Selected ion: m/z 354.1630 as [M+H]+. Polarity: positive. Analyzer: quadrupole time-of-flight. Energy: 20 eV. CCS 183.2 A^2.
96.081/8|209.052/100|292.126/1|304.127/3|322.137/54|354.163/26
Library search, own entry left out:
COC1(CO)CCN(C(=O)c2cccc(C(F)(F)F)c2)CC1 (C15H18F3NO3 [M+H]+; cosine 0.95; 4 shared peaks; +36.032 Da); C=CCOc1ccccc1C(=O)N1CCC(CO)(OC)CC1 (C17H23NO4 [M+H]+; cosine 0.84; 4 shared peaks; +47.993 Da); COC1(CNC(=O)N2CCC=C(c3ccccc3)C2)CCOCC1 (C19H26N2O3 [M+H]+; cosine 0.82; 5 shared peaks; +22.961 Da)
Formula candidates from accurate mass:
C17H21F2N3O3 (+1.8 ppm), C20H20FN3O2 (+5.0 ppm), C10H24FN9S2 (-6.5 ppm), C22H21F2NO (-9.6 ppm); 54 CHNOPSFCl formulas within 10 ppm
Determine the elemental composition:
C17H21F2N3O3
Determine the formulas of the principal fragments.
322.137 C16H18F2N3O2+; 209.052 C10H7F2N2O+; 96.081 C6H10N+
Connectivity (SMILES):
COC1(CO)CCCN(C(=O)c2ccc3c(c2)nc(C(F)F)n3C)C1
Identified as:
{1-[2-(difluoromethyl)-1-methyl-1H-1,3-benzodiazole-5-carbonyl]-3-methoxypiperidin-3-yl}methanol
